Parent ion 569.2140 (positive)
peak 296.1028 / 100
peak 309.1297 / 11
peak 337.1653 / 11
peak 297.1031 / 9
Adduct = [2M+Na]+
Neutral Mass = 273.1113
Formula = C14H15N3O3
Instrument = Bruker timsTOF Pro 2
Collision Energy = stepped 20/40/60 eV
Ccs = 232.2
